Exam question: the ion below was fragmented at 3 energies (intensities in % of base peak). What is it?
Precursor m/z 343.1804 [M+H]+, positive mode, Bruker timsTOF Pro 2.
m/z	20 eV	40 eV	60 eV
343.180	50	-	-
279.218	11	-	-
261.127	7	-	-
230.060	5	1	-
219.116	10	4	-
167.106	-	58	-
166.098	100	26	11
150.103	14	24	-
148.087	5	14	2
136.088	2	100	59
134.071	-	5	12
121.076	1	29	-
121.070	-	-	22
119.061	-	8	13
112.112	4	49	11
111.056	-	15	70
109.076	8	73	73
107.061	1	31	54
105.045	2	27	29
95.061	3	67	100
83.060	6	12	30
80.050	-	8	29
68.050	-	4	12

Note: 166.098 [C8H12N3O+] is the top peak at low CE, replaced by 95.061 [C5H7N2+] once the energy is high.
- Candidate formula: C15H26N4O3S
- Identify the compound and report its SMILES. CC1CC(C)CN(S(=O)(=O)N2CCOC(c3cnn(C)c3)C2)C1
